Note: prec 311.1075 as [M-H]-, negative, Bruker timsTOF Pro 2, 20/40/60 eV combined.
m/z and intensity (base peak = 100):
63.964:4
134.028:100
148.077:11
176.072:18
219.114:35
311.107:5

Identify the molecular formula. C14H20N2O4S
Annotate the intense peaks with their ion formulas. 219.114 C12H15N2O2-, 176.072 C10H10NO2-, 148.077 C9H10NO-, 134.028 C4H8NO2S-, 63.964 O2S-
Substructures: sulfone, methoxy, urea, benzene ring
Structural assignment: COc1cc(C)cc(CNC(=O)N2CCS(=O)(=O)CC2)c1
